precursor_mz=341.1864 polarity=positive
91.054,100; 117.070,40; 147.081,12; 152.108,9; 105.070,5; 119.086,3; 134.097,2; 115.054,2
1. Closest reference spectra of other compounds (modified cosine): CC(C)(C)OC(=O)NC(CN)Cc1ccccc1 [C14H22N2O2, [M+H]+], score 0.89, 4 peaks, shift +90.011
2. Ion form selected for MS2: [M+H]+
3. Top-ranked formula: C20H24N2O3
4. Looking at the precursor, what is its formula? C20H25N2O3+
5. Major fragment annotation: 147.081 C10H11O+, 117.070 C9H9+, 91.054 C7H7+
6. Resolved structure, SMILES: CC(NC(=O)NC(CO)Cc1ccccc1)C1COc2ccccc21
7. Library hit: 3-[1-(2,3-dihydro-1-benzofuran-3-yl)ethyl]-1-[(2S)-1-hydroxy-3-phenylpropan-2-yl]urea
8. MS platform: Bruker timsTOF Pro 2
9. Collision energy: 40 eV
10. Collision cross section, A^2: 174.5
